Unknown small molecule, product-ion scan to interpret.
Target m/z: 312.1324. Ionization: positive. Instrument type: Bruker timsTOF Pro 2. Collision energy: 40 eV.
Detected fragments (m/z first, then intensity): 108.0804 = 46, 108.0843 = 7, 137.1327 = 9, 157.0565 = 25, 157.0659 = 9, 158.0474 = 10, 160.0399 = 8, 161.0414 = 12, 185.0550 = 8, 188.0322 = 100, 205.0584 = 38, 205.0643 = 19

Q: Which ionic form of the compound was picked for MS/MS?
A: [M+H]+
Q: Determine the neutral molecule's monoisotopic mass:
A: 311.1245
Q: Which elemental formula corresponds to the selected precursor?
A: C15H17F3N3O+
Q: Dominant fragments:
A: 188.0322 C8H5F3NO+, 160.0399 C7H5F3N+, 108.0804 C7H10N+
Q: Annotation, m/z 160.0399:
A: C7H5F3N+
Q: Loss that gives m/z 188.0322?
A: C7H12N2
Q: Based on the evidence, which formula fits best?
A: C15H16F3N3O
Q: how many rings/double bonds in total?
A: 8
Q: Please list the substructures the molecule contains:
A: amide; pyridine; trifluoromethyl
Q: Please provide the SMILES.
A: Cc1nc(C(F)(F)F)ccc1C(=O)NCc1ccc(C)n1C
